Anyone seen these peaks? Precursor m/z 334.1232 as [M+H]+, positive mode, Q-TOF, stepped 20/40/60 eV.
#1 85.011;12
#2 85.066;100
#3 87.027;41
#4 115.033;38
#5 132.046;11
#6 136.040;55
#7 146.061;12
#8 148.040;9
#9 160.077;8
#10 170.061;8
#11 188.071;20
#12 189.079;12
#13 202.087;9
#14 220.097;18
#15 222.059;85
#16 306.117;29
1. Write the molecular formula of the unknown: C16H19N3O3S
2. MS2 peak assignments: 220.097 C12H14NO3+; 188.071 C11H10NO2+; 136.040 C7H6NO2+; 115.033 C4H7N2S+; 85.066 C5H9O+
3. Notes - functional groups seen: amide, benzene ring
4. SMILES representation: CCc1nnsc1C(=O)Nc1cccc(OCC2CCCO2)c1
